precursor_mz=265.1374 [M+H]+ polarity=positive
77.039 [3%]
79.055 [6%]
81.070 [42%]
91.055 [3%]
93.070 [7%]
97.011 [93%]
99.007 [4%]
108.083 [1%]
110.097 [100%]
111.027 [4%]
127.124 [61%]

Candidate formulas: C14H20N2OS (+1.9 ppm), C11H21FN2O2S (-2.5 ppm), C11H18F6 (-4.3 ppm), C12H25O2PS (-4.4 ppm), C10H20N2O6 (-7.6 ppm); 16 CHNOPSFCl formulas within 10 ppm. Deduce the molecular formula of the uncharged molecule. C14H20N2OS. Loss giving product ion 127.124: C7H6OS. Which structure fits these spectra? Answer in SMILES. NC1CCC2CN(C(=O)CCc3cccs3)CC12. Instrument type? Bruker timsTOF Pro 2. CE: 40 eV. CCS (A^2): 155.2.
